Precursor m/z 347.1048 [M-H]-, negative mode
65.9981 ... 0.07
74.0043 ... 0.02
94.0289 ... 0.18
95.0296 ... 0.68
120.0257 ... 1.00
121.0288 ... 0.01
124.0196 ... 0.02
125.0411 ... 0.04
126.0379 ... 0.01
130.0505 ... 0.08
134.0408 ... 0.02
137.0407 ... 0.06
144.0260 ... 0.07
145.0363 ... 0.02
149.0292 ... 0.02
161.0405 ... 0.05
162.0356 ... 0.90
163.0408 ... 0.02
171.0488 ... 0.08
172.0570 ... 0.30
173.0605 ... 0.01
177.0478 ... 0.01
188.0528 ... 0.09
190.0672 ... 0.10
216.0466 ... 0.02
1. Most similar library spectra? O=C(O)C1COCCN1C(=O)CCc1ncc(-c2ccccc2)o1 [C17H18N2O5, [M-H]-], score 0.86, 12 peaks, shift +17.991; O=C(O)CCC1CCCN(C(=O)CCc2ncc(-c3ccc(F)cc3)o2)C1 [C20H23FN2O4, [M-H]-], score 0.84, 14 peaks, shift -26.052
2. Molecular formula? C17H17FN2O5
3. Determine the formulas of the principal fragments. 190.0672 C11H9FNO-; 188.0528 C11H7FNO-; 172.0570 C11H7FN-; 171.0488 C11H6FN-; 162.0356 C9H5FNO-; 130.0505 C5H8NO3-; 95.0296 C6H4F-; 94.0289 C5H4NO-
4. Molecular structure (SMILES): O=C(O)C1COCCN1C(=O)CCc1ncc(-c2ccc(F)cc2)o1
5. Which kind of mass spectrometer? Bruker timsTOF Pro 2
6. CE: 60 eV
7. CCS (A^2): 180.1
